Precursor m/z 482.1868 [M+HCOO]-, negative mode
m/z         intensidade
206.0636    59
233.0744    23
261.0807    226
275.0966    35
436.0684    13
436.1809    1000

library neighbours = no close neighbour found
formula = C23H27N5O2S
neutral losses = CH2O2 (formic acid from the adduct) to 436.1809
smiles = CCc1cccc(C)c1NC(=O)CSc1nnc(CNC(=O)c2cccc(C)c2)n1C
instrument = Orbitrap ID-X
collision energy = NCE 20%
